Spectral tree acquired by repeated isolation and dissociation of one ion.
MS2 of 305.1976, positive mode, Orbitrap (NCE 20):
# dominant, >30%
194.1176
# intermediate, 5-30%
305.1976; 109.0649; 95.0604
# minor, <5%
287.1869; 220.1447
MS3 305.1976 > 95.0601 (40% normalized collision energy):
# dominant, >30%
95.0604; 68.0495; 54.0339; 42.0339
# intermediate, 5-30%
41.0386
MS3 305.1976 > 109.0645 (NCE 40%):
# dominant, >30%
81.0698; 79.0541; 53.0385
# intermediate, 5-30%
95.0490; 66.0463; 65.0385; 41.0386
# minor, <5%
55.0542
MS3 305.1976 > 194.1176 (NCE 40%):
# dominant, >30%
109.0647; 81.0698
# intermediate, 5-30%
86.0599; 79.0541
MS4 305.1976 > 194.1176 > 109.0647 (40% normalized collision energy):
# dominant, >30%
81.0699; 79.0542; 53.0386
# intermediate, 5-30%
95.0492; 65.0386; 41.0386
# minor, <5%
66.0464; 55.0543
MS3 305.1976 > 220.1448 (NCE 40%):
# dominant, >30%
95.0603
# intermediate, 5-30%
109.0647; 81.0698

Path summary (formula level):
C16H25N4O2+ -(C11H18N2O2)-> C5H7N2+
C16H25N4O2+ -(C9H16N4O)-> C7H9O+
C16H25N4O2+ -(C5H9N3)-> C11H16NO2+ -(C4H7NO)-> C7H9O+
C16H25N4O2+ -(C4H7NO)-> C12H18N3O+
ADDUCT	[M+H]+
FORMULA	C16H24N4O2
SMILES	Cn1cnc(CNC(=O)C2CCCCC2N2CCCC2=O)c1
